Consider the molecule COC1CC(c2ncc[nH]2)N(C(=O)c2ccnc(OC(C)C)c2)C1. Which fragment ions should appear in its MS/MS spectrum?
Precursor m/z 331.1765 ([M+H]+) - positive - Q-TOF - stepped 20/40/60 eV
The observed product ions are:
119.0614 100
331.1772 83
122.0246 29
164.0715 16
94.0298 15
289.1308 10
237.1242 9
95.0615 7
CCS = 186.0
